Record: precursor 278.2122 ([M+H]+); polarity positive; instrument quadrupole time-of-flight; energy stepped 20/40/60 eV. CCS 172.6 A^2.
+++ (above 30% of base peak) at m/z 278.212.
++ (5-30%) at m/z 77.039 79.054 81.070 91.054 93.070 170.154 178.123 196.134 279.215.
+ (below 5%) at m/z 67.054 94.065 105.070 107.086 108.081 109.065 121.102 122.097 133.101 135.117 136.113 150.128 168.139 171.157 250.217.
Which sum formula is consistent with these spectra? C17H27NO2. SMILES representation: C1(C2CC2C(=O)N2CCC3(CCC(O)CC3)CC2)CC1. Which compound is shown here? 3-{[1,1'-bi(cyclopropane)]-2-carbonyl}-3-azaspiro[5.5]undecan-9-ol.
